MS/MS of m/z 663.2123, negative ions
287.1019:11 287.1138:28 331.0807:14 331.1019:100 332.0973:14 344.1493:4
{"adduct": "[2M-H]-", "formula": "C13H15F3N4O3", "instrument": "Bruker timsTOF Pro 2", "collision_energy": "stepped 20/40/60 eV", "ccs": "253.3"}
